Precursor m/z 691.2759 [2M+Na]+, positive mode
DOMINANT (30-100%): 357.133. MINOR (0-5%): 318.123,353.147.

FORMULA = C19H18N4O2
FRAGMENTS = 357.133 C19H18N4NaO2+
SMILES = c1cc(N2CCC(Nc3cc(C(N)=O)ccc3C)C2=O)ccc1C#N
INSTRUMENT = Bruker timsTOF Pro 2
COLLISION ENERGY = 40 eV
CCS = 244.5
